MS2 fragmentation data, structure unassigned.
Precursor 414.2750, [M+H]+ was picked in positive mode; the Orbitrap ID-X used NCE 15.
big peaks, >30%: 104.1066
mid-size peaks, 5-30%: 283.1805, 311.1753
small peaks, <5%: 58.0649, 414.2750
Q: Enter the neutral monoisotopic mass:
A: 413.2678
Q: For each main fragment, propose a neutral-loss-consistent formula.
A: 311.1753 C19H23N2O2+; 283.1805 C18H23N2O+; 104.1066 C5H14NO+
Q: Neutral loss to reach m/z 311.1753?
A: C5H13NO
Q: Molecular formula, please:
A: C24H35N3O3
Q: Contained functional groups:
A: amide; benzene ring; indole
Q: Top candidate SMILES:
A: O=C(NCCCOCC)C(Cc1c[nH]c2ccccc12)NC(=O)C1CCC(C)CC1
Q: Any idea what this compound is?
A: N-(3-ETHOXYPROPYL)-3-(1H-INDOL-3-YL)-2-[(4-METHYLCYCLOHEXYL)FORMAMIDO]PROPANAMIDE
